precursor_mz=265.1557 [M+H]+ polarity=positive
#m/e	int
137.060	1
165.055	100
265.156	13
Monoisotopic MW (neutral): 264.1474
Predicted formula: C14H20N2O3
Interpreted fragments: 165.055 C9H9O3+
Candidate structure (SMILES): COc1ccc(C(=O)N2CCC(CN)C2)cc1OC
Which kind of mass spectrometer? Bruker timsTOF Pro 2
CE: 20 eV
